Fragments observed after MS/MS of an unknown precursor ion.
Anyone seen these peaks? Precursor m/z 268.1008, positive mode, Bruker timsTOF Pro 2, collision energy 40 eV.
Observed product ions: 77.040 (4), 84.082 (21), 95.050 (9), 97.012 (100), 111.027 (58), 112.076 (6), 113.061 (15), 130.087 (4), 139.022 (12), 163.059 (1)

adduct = [M+H]+
formula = C13H17NO3S
smiles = CC(NC(=O)CCc1ccsc1)(C(=O)O)C1CC1
